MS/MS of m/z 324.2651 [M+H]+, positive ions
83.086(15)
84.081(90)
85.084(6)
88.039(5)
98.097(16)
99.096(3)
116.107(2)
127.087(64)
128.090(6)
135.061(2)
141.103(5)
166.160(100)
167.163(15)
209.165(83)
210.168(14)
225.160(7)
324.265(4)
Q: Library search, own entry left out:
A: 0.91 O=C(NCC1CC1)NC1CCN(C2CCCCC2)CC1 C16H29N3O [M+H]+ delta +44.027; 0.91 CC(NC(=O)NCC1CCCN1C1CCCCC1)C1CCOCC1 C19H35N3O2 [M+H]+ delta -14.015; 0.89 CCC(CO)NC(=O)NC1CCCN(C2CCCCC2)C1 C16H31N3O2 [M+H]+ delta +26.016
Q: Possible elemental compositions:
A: C11H33N9S (-0.4 ppm), C18H33N3O2 (+1.7 ppm), C13H34ClN7 (+4.3 ppm); 8 CHNOPSFCl formulas within 10 ppm
Q: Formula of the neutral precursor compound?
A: C18H33N3O2
Q: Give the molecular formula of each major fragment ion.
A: 225.160 C12H21N2O2+, 209.165 C12H21N2O+, 166.160 C11H20N+, 141.103 C7H13N2O+, 127.087 C6H11N2O+, 98.097 C6H12N+, 84.081 C5H10N+, 83.086 C6H11+
Q: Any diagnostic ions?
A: 84.081 = tetrahydropyridinium (piperidine type)
Q: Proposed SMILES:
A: C1CCCCC1N1CCCC(NC(=O)N(C)CC(O)C2CC2)C1
Q: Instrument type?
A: Bruker timsTOF Pro 2
Q: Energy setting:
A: 40 eV
Q: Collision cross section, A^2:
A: 188.9
